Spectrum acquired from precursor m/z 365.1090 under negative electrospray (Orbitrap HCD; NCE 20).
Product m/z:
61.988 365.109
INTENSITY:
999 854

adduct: [M+Cl]-
formula: C18H22N2O2S
precursor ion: C18H22ClN2O2S-
